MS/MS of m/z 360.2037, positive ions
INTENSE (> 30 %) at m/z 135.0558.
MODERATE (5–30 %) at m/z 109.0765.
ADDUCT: [M+H]+
FORMULA: C18H25N5O3
FRAGMENTS: 135.0558 C7H7N2O+; 109.0765 C6H9N2+
SMILES: Cc1cnccc1NC(=O)NC(c1nc(C(C)C)no1)C1CCOCC1
INSTRUMENT: Bruker timsTOF Pro 2
COLLISION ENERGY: 40 eV
CCS: 197.3
